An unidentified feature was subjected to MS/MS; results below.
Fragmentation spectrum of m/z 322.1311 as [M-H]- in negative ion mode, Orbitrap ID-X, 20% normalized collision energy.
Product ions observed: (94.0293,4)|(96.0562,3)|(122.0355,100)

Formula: C17H17N5O2
Groups: urea, benzene ring, pyridine, pyrazole
Smiles: Cc1cn[nH]c1NC(=O)Nc1ccc(Cn2ccccc2=O)cc1
